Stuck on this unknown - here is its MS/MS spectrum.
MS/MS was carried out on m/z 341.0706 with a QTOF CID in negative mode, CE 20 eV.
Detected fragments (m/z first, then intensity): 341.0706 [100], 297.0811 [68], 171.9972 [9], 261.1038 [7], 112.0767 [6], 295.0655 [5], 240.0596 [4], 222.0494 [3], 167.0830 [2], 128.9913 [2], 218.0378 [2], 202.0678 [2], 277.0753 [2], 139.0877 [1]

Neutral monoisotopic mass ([M-H]-): 341.0706 + 1.0073 = 342.0779 Da
Within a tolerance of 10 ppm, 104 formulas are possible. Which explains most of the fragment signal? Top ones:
C14H16FN2O5P -0.6 ppm, 100%
C15H16ClFN2O4 -1.1 ppm, 100%
C17H15N2O4P +2.7 ppm, 100%
Peak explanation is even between C15H16ClFN2O4 and C17H15N2O4P. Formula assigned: C15H16ClFN2O4 (-1.1 ppm, RDBE 8).
Can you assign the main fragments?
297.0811 C14H15ClFN2O2-, loss of carbon dioxide (CO2)
295.0655 C14H13ClFN2O2-, loss of formic acid (or H2O + CO) (CH2O2)
261.1038 C14H14FN2O2-, loss of CHClO2
240.0596 C12H12ClFNO-, loss of C3H3NO3
222.0494 C12H10ClFN-, loss of C3H5NO4
171.9972 C7H4ClFNO-, loss of C8H11NO3
112.0767 C6H10NO-, loss of C9H5ClFNO3
Fragmentation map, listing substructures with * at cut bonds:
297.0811 *C1CCC(C(=O)NC)CN1C(=O)c1ccc(F)c(Cl)c1
295.0655 *C1CCC(C(=O)NC)CN1C(=O)c1ccc(F)c(Cl)c1
261.1038 *c1cc(C(=O)N2CC(C(=O)NC)CCC2*)ccc1F
240.0596 *C1CCC(*)N(C(=O)c2ccc(F)c(Cl)c2)C1
Correct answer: CNC(=O)C1CCC(C(=O)O)N(C(=O)c2ccc(F)c(Cl)c2)C1 with formula C15H16ClFN2O4
